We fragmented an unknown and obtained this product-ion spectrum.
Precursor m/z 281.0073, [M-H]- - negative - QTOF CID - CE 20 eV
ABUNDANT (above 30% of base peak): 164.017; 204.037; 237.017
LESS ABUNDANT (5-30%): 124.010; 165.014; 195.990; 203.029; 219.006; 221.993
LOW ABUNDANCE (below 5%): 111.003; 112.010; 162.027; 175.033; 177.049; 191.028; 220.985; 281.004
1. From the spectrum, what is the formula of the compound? C11H10N2O3S2
2. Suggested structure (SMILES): Cc1cscc1C(=O)NCc1nc(C(=O)O)cs1
